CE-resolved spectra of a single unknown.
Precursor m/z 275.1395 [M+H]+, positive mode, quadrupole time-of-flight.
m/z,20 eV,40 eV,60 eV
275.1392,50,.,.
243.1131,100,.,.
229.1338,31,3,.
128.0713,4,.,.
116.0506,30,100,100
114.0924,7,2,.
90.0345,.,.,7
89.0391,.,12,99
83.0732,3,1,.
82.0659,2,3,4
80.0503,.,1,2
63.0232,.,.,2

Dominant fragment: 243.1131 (C14H15N2O2+) at low energy, 116.0506 (C8H6N+) at high energy.
Formula	C15H18N2O3
Smiles	COCC1(C(=O)O)CCCN1Cc1ccc(C#N)cc1
